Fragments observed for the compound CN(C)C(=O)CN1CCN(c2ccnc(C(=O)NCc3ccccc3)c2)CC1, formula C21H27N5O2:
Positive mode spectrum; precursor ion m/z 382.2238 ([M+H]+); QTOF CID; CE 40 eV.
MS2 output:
strong (>30%): 91.0545 [C7H7+] 309.1716 [C18H21N4O+] 218.1167
medium (5-30%): 266.1291 [C16H16N3O+] 174.1034 217.1092 204.1096 382.2263 245.1398 [C13H17N4O+] 70.0654 [C4H8N+] 290.1623 149.0711 [C8H9N2O+]
weak (<5%): 219.1604 [C12H19N4+] 200.1073 247.1560 [C13H19N4O+] 161.0953
